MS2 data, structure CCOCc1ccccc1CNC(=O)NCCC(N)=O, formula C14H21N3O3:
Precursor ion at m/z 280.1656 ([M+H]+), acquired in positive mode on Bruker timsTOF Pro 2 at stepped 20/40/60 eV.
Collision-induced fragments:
intense, above 30% of base peak: m/z 89.071 [C3H9N2O+]	91.054 [C7H7+]	93.071 [C7H9+]	105.070 [C8H9+]	120.081 [C8H10N+]	146.060 [C9H8NO+]	175.089 [C10H11N2O+]	217.097 [C12H13N2O2+]	234.123 [C12H16N3O2+]
moderate, 5-30%: m/z 72.045 [C3H6NO+]	77.039 [C6H5+]	79.055 [C6H7+]	103.055 [C8H7+]	118.068 [C8H8N+]	119.049 [C8H7O+]	192.100	263.139 [C14H19N2O3+]
faint, below 5%: m/z 115.052 [C4H7N2O2+]	132.077 [C4H10N3O2+]	132.081 [C9H10N+]
CCS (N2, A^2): 161.9
